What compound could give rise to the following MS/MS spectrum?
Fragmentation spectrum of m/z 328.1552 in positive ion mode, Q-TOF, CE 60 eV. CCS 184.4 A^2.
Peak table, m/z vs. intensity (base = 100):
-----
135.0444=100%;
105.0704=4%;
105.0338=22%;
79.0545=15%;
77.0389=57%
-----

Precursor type [M+H]+; M(neutral) = 328.1552 - 1.0073 = 327.1479 Da.
Neutral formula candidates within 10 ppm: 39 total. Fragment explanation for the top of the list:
C12H21N7O2S +0.5 ppm, 100%
C16H22FNO5 -0.8 ppm, 100%
C19H21NO4 +2.6 ppm, 100%
C17H18FN5O -4.9 ppm, 100%
Tied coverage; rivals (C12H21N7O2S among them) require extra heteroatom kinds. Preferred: C19H21NO4, +2.6 ppm, RDBE 10.
Working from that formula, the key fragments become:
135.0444 C8H7O2+, loss of C11H15NO2; methylenedioxybenzyl or methoxybenzoyl
105.0704 C8H9+, loss of C11H13NO4
105.0338 C7H5O+, loss of C12H17NO3
79.0545 C6H7+, loss of C13H15NO4
77.0389 C6H5+, loss of C13H17NO4; phenyl
Formula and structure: C19H21NO4; Cc1ccc(OC(C)C(=O)NCc2ccc3c(c2)OCO3)cc1C
